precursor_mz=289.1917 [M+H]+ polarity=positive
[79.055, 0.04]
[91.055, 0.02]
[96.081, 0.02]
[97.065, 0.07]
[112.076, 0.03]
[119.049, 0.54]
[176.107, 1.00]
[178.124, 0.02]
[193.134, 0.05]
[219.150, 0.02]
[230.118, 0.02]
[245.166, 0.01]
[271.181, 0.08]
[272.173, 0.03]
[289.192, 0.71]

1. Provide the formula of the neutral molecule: C17H24N2O2
2. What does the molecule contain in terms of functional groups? amide, secondary amine, benzene ring
3. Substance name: 3-[({7-oxabicyclo[2.2.1]heptan-2-yl}amino)methyl]-N-propylbenzamide
4. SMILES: CCCNC(=O)c1cccc(CNC2CC3CCC2O3)c1
5. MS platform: Bruker timsTOF Pro 2
6. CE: 20 eV
7. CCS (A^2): 181.8
